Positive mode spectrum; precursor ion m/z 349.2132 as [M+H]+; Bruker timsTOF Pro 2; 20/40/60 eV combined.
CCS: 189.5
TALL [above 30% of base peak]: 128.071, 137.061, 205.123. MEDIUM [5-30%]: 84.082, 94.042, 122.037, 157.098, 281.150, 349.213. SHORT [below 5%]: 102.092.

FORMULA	C19H28N2O4
SMILES	COc1ccc(CNC(=O)N2CCCC(O)C2)cc1OC1CCCC1
